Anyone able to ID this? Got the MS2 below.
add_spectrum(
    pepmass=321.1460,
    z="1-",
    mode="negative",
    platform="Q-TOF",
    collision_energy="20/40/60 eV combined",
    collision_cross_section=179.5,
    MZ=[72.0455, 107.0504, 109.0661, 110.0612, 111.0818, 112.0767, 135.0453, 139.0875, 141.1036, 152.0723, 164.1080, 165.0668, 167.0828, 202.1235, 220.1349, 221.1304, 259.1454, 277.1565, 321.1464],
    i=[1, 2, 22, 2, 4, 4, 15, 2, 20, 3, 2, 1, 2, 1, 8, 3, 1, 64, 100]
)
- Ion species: [M-H]-
- Elemental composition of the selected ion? C16H21N2O5-
- Formula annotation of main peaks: 277.1565 C15H21N2O3-; 221.1304 C12H17N2O2-; 220.1349 C13H18NO2-; 141.1036 C7H13N2O-; 135.0453 C8H7O2-; 112.0767 C6H10NO-; 111.0818 C7H11O-; 109.0661 C7H9O-
- Which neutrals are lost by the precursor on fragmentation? CO2 (carbon dioxide) to 277.1565
- From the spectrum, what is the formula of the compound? C16H22N2O5
- Predicted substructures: carboxylic acid, amide, piperidine, furan
- Resolved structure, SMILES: CCc1oc(C(=O)N2CC(C(=O)NC)CCC2C(=O)O)cc1C
